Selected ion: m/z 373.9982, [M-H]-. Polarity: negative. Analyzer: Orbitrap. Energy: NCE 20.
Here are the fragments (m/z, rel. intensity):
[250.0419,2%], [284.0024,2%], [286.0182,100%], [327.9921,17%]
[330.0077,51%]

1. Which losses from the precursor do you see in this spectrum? CO2 (carbon dioxide) to 330.0077; CH2O2 (formic acid (or H2O + CO)) to 327.9921
2. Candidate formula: C18H11Cl2NO4
3. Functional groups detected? carboxylic acid; benzene ring; indole; aryl chloride
4. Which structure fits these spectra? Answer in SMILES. C(=O)(O)C(=Cc1c(C(=O)O)[nH]c2cc(Cl)cc(Cl)c12)c1ccccc1
